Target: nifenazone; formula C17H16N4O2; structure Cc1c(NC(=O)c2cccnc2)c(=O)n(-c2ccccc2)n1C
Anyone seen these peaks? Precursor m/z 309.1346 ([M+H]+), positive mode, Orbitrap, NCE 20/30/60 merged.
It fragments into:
- large (> 30 %): 78.034; 106.029; 291.125
- medium (5–30 %): 92.049; 96.044; 157.076; 159.055; 309.136
